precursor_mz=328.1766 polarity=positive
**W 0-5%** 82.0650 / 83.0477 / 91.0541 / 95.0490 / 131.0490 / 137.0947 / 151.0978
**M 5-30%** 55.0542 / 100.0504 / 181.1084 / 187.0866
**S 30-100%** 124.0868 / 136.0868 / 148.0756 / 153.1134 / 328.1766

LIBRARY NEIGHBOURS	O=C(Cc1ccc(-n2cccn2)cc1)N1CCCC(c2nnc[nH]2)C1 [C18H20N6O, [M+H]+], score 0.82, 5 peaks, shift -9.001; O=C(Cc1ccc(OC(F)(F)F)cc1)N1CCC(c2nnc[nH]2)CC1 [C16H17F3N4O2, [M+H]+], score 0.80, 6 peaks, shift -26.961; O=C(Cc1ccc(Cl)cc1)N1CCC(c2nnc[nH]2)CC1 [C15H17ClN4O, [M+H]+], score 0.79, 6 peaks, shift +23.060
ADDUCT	[M+H]+
NEUTRAL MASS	327.1695
CANDIDATE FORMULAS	C17H21N5O2 (-0.6 ppm), C9H25N7O4S (+1.4 ppm), C9H23ClFN9O (-1.5 ppm); 14 CHNOPSFCl formulas within 5 ppm
FORMULA	C17H21N5O2
FRAGMENTS	153.1134 C7H13N4+, 148.0756 C9H10NO+, 136.0868 C7H10N3+
SMILES	O=C(NCc1nnc2n1CCCC2)C1NCCOc2ccccc21
INSTRUMENT	Orbitrap ID-X, MSn scans merged into one pseudo-MS2
COLLISION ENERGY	NCE 20/30/40/60 merged
